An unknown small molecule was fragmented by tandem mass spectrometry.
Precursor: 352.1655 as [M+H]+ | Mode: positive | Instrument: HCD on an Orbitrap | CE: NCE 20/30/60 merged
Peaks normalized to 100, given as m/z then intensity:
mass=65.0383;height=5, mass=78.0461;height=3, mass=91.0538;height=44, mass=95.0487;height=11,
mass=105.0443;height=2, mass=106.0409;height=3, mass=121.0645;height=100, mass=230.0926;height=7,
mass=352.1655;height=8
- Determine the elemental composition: C20H21N3O3
- What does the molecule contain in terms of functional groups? amide, methoxy, benzene ring, pyridine
- Compound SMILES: COc1cccc(CN(C)C(=O)c2cc(C3CC3)nc3onc(C)c23)c1
